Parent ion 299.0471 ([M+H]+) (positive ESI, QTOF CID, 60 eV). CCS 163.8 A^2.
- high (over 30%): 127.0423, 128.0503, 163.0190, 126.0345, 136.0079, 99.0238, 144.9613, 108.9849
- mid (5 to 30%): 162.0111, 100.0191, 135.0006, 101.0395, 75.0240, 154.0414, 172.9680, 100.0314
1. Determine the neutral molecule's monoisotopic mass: 298.0388
2. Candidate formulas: C10H17Cl2N2O2P (-2.2 ppm), C12H12Cl2N4O (+3.4 ppm), C6H6F4N8S (+8.7 ppm), C13H7ClN6O (+9.5 ppm); 66 CHNOPSFCl formulas within 10 ppm
3. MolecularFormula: C12H12Cl2N4O
4. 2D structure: CC(=O)N(C)Cc1cn(-c2cccc(Cl)c2Cl)nn1
5. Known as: N-{[1-(2,3-dichlorophenyl)-1H-1,2,3-triazol-4-yl]methyl}-N-methylacetamide
